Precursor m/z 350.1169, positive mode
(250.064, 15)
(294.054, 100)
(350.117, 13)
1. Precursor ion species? [M+H]+
2. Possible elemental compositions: C16H19N3O4S (0.0 ppm), C14H21F2N3OS2 (+0.6 ppm), C11H22F2NO7P (-1.6 ppm), C13H20FN3O5S (-3.3 ppm); 45 CHNOPSFCl formulas within 5 ppm
3. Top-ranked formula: C16H19N3O4S
4. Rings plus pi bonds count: 9
5. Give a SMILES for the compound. CC(C)(C)OC(=O)N1CCc2nc(NC(=O)c3ccoc3)sc2C1
6. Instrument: Orbitrap ID-X
7. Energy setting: NCE 20%
